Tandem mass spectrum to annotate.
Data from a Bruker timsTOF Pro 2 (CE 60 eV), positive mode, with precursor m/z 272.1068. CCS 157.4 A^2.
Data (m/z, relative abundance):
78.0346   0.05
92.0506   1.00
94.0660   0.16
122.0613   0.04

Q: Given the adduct [M+H]+, what is the neutral mass? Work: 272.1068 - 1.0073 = 271.0995 Da.
Accurate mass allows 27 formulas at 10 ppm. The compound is C11H17N3O3S (+1.7 ppm, 5 rings plus double bonds).
Peak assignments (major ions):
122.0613 C7H8NO+, loss of C4H10N2O2S
94.0660 C6H8N+, loss of C5H10N2O3S
92.0506 C6H6N+, loss of C5H12N2O3S
78.0346 C5H4N+, loss of C6H14N2O3S
Fragment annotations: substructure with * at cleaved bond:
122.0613 *Cc1cccnc1OC
94.0660 *Cc1cccnc1*
92.0506 *Cc1cccnc1*
78.0346 *c1cccnc1*
Identified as O(C)c1ncccc1CN1CCC(S(N)(=O)=O)C1 (molecular formula C11H17N3O3S).
